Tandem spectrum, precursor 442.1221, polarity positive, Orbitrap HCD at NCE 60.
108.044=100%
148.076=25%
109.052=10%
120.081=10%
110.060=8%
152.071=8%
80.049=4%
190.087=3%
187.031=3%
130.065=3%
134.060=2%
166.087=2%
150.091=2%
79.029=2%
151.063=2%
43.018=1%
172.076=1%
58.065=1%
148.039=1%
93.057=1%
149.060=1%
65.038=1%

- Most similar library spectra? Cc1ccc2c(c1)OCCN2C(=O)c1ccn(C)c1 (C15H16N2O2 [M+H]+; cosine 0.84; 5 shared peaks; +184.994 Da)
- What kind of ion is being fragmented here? [M+H]+
- Molecular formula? C19H18F3N3O6
- Can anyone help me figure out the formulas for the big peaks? 148.076 C9H10NO+; 120.081 C8H10N+; 110.060 C6H8NO+; 109.052 C6H7NO+; 108.044 C6H6NO+
- Is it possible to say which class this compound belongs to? Anilides
- Compound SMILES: CC(=O)Nc1ccc(OCC(C)(O)C(=O)Nc2ccc([N+](=O)[O-])c(C(F)(F)F)c2)cc1
- Proposed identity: Andarine
